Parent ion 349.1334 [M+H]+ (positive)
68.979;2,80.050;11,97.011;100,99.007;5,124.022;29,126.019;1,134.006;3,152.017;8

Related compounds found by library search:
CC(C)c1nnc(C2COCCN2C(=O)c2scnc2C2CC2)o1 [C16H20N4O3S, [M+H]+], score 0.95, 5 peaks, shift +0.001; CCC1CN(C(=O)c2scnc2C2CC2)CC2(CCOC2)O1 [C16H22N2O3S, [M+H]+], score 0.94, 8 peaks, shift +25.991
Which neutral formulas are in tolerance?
C16H18ClFN6 (-1.2 ppm), C16H20N4O3S (+1.5 ppm), C13H19ClF2N6O (-4.5 ppm), C10H23Cl2FN6O2 (+5.1 ppm), C8H19ClF2N8O3 (+7.0 ppm); 86 CHNOPSFCl formulas within 10 ppm
What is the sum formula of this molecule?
C16H20N4O3S
Assign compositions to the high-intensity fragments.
152.017 C7H6NOS+; 124.022 C6H6NS+
Structure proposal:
CC(C)c1nnc(C2CN(C(=O)c3scnc3C3CC3)CCO2)o1
Instrument:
Bruker timsTOF Pro 2
Collision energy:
60 eV
CCS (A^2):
181.9
